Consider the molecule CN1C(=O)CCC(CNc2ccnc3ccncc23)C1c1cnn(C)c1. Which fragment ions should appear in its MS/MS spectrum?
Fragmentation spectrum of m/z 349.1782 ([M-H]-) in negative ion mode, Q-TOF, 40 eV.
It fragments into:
{349.1790 = 33 / 293.1521 = 3 / 192.1140 = 9 / 170.0720 = 2 / 163.0874 = 4 / 161.0718 = 3 / 158.0719 = 4 / 144.0566 = 100 / 135.0916 = 5 / 131.0615 = 3 / 129.0449 = 15 / 98.0612 = 9}
CCS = 185.6
